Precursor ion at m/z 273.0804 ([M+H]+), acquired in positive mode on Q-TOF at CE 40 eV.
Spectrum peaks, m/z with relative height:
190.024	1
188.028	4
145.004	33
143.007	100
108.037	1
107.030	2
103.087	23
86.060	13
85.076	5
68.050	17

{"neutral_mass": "272.0728", "precursor_ion": "C12H15ClFN2O2+", "fragments": "143.007 C7H5ClF+, 103.087 C4H11N2O+, 86.060 C4H8NO+, 85.076 C4H9N2+, 68.050 C4H6N+", "formula": "C12H14ClFN2O2", "rdbe": "6", "groups": "amide; alcohol; secondary amine; benzene ring; pyrrolidine; aryl fluoride; aryl chloride", "smiles": "Fc1cccc(Cl)c1CC(=O)NC1CNCC1O"}
